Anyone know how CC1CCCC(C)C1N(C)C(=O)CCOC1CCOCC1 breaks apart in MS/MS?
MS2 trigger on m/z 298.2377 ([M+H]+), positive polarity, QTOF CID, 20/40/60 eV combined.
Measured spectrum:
peak_list = [(67.0548, 4, "C5H7+"), (69.0703, 9, "C5H9+"), (85.0653, 4, "C5H9O+"), (86.0605, 45, "C4H8NO+"), (104.0715, 40, "C4H10NO2+"), (111.1179, 6, "C8H15+"), (116.0716, 35, "C5H10NO2+"), (188.1289, 30, "C9H18NO3+"), (196.1706, 14, "C12H22NO+"), (214.1809, 45, "C12H24NO2+"), (226.1811, 51, "C13H24NO2+"), (298.2383, 100, "C17H32NO3+")]
Collision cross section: 178.1
